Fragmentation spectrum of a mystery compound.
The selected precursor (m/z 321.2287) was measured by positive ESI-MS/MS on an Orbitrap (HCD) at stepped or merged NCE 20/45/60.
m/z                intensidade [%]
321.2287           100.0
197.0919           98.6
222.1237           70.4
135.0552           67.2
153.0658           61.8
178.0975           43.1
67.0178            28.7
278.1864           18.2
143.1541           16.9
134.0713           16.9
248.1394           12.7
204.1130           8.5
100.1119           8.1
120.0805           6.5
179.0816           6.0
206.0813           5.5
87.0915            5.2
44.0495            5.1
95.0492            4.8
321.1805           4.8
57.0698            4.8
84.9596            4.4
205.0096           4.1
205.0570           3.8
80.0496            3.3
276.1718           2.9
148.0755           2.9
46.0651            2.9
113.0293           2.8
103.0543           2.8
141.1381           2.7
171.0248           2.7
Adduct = [M+H]+
Formula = C17H28N4O2
Smiles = CC(C)CN1CCN(C(=O)c2n[nH]c3c2CC(C)OC3C)CC1
